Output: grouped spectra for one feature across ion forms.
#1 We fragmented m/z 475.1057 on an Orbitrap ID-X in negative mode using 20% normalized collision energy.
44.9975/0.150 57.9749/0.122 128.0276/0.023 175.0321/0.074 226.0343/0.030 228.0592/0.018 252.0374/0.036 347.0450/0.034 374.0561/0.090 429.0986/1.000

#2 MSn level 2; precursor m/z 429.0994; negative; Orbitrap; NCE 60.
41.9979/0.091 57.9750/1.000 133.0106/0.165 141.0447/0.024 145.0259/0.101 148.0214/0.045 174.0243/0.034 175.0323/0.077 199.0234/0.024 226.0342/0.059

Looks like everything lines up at 430.1075 from 475.1057 as [M+HCOO]-, 430.1067 from 429.0994 as [M-H]- neutral.
Question: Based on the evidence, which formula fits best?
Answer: C21H17F3N4OS
Question: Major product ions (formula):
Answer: from the [M-H]- precursor, 41.9979 CNO-
Question: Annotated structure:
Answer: CCc1nn2c(CNC(=O)c3ccc(C(F)(F)F)cc3)c(-c3ccccc3)nc2s1
Question: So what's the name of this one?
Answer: N-({2-ETHYL-6-PHENYLIMIDAZO[2,1-B][1,3,4]THIADIAZOL-5-YL}METHYL)-4-(TRIFLUOROMETHYL)BENZAMIDE
